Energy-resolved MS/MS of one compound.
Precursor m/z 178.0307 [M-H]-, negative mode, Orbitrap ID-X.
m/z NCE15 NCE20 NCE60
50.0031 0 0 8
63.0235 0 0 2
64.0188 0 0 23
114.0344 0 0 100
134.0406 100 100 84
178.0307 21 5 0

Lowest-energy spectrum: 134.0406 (C8H5FN-) on top. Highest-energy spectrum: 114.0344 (C8H4N-) on top.
Question: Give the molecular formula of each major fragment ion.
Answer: 134.0406 C8H5FN-, 114.0344 C8H4N-
Question: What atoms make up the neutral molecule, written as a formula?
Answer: C9H6FNO2
Question: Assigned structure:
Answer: Fc1ccc2[nH]c(C(=O)O)cc2c1
Question: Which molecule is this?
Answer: 5-Fluoroindole-2-carboxylic acid
